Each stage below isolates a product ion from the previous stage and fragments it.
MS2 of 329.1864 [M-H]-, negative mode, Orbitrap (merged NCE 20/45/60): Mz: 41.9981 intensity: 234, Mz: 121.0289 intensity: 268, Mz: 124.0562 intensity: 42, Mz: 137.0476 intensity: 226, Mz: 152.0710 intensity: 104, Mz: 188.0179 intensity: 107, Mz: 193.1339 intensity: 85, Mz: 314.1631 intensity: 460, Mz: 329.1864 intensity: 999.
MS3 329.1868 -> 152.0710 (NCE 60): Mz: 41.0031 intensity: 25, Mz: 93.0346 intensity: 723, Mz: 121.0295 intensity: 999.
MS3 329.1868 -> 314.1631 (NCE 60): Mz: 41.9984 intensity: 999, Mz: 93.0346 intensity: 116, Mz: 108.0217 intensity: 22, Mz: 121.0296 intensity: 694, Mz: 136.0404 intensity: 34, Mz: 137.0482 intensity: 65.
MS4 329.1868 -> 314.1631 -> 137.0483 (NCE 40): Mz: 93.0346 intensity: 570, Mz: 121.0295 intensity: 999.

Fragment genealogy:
C19H25N2O3- -(C11H15NO)-> C8H10NO2-
C19H25N2O3- -(CH3)-> C18H22N2O3- -(C11H15NO)-> C7H7NO2-
FORMULA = C19H26N2O3
SMILES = COc1ccc(CNC(=O)NC23CC4CC(CC(C4)C2)C3)cc1O
